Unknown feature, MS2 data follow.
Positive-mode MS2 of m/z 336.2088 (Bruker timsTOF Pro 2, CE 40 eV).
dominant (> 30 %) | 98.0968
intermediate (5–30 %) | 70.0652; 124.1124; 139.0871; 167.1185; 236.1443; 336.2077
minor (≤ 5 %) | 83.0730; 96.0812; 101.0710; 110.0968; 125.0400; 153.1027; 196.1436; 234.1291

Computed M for [M+H]+: 336.2088 - 1.0073 = 335.2015
Considering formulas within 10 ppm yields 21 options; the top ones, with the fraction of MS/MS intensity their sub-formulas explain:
C18H26FN3O2 +1.8 ppm, 100%
C21H25N3O +5.3 ppm, 100%
C14H22FN9 +9.9 ppm, 100%
Fragment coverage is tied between C18H26FN3O2 and C21H25N3O; the assignment is C18H26FN3O2 (+1.8 ppm, RDBE 7).
Subformula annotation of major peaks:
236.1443 C14H19FNO+, loss of C4H8N2O
139.0871 C7H11N2O+, loss of C11H16FNO
124.1124 C8H14N+, loss of C10H13FN2O2
98.0968 C6H12N+, loss of C12H15FN2O2
70.0652 C4H8N+, loss of C14H19FN2O2
Fragment-to-structure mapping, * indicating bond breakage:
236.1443 *C1CCN(CCCOc2ccc(F)cc2)CC1
124.1124 *CCCN1CCC(*)CC1
98.0968 *CN1CCC(*)CC1
Solution: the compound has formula C18H26FN3O2 and SMILES CN1CCN(C2CCN(CCCOc3ccc(F)cc3)CC2)C1=O.
